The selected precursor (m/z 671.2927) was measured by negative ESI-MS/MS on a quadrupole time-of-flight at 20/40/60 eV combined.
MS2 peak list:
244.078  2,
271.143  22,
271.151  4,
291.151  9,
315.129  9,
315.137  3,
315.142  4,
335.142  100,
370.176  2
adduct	[2M-H]-
formula	C17H21FN2O4
fragments	335.142 C17H20FN2O4-; 291.151 C16H20FN2O2-
groups	carboxylic acid, amide, benzene ring, piperidine, aryl fluoride
smiles	CC(C)C(=O)N1CCC(C(=O)Nc2ccc(C(=O)O)cc2F)CC1
